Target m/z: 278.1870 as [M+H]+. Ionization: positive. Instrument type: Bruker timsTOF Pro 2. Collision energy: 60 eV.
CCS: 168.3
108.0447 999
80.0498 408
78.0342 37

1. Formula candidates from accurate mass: C8H23N9S (0.0 ppm), C15H23N3O2 (+2.5 ppm), C13H28NO3P (-3.5 ppm); 8 CHNOPSFCl formulas within 10 ppm
2. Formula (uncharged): C15H23N3O2
3. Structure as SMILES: Cn1cccc1C(=O)N1CCN(C2CCCC2O)CC1
4. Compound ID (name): 2-[4-(1-methyl-1H-pyrrole-2-carbonyl)piperazin-1-yl]cyclopentan-1-ol
